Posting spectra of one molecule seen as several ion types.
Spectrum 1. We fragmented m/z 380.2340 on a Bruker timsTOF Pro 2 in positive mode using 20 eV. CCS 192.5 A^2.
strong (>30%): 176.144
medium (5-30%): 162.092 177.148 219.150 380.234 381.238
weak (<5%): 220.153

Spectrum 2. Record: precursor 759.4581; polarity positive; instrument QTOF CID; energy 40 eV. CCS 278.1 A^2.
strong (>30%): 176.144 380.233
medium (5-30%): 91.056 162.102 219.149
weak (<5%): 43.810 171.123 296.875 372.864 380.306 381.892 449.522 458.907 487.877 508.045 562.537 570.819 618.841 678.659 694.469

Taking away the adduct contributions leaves 379.2267 from 380.2340 as [M+H]+, 379.2254 from 759.4581 as [2M+H]+.
1. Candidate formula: C23H29N3O2
2. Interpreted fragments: from the [2M+H]+ precursor, 380.233 C23H30N3O2+; 219.149 C13H19N2O+; 176.144 C12H18N+; 162.102 C9H12N3+; 91.056 C7H7+
3. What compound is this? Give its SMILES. c1c(NC(C)=O)cccc1C(C)NC(=O)N1CCC(Cc2ccccc2)CC1
